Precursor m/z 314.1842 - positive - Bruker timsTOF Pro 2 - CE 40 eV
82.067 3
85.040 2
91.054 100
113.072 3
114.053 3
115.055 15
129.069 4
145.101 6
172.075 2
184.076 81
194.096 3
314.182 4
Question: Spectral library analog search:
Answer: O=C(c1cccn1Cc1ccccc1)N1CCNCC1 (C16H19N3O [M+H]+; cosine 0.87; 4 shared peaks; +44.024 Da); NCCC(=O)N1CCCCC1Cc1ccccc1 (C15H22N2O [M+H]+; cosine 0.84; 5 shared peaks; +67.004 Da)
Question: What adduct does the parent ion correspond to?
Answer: [M+Na]+
Question: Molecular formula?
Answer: C16H25N3O2
Question: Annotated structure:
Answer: C(=O)(NCC(=O)NCCC)NCC(C)c1cccc(C)c1
